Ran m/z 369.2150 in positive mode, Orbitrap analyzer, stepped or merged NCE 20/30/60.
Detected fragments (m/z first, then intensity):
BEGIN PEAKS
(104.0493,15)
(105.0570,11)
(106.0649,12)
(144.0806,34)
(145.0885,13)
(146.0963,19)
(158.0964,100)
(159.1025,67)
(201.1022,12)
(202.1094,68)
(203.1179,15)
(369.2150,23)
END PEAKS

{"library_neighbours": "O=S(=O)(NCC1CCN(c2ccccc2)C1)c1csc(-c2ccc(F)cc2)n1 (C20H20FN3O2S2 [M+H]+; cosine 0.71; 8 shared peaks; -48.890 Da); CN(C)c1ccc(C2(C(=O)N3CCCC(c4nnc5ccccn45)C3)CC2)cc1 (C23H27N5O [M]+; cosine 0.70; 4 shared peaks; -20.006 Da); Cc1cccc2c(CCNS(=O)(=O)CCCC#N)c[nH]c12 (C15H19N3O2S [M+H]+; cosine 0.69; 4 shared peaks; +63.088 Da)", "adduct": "[M]+", "formula": "C20H27N5O2", "smiles": "c1cccc(N2CCC(CNC(=O)N3CCCC(c4nc(C)no4)C3)C2)c1"}
